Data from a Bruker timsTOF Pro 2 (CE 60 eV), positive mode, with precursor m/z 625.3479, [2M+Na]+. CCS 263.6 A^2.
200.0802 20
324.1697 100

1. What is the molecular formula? C17H23N3O2
2. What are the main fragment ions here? 200.0802 C9H11N3NaO+
3. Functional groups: amide; nitrile; pyridine
4. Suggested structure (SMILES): N#CCCCOc1cccnc1NC(=O)CCC1CCCC1
